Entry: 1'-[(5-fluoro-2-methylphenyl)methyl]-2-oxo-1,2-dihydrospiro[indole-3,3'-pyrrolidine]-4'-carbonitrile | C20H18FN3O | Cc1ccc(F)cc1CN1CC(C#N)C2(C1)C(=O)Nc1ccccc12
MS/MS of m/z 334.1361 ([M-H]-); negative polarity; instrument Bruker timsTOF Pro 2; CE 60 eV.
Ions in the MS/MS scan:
144.044 | 50 C9H6NO- / 156.045 | 40 C10H6NO- / 169.041 | 23 C10H5N2O- / 183.056 | 100 C11H7N2O-
Ion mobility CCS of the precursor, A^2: 191.5
